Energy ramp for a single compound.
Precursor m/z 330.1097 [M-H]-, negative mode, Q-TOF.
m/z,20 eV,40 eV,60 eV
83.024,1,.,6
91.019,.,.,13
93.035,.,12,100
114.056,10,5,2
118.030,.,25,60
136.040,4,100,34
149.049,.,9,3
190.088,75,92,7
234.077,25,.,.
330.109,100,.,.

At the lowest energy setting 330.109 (C16H16N3O5-) is the base peak; at the highest, 93.035 (C6H5O-) is.
{"fragments": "234.077 C12H12NO4-, 190.088 C11H12NO2-, 136.040 C7H6NO2-, 118.030 C7H4NO-, 93.035 C6H5O-, 91.019 C6H3O-", "formula": "C16H17N3O5", "smiles": "Cc1nc(COc2ccccc2C(=O)N2CCC(C(=O)O)C2)no1"}
